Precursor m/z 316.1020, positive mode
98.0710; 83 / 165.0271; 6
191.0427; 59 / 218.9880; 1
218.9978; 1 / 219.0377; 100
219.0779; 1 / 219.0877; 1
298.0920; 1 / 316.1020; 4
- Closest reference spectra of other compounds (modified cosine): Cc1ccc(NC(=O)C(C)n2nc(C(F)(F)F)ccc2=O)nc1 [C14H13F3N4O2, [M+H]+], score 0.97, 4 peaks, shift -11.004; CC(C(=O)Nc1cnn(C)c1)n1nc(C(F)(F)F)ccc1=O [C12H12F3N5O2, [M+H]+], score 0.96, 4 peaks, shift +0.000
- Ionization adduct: [M+H]+
- If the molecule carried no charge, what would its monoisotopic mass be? 315.0943
- State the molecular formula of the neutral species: C12H12F3N5O2
- Equivalents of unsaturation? 8
- Proposed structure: Cc1cc(NC(=O)C(C)n2nc(C(F)(F)F)ccc2=O)n[nH]1
- MS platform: Orbitrap ID-X
- Energy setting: 20% (normalized)
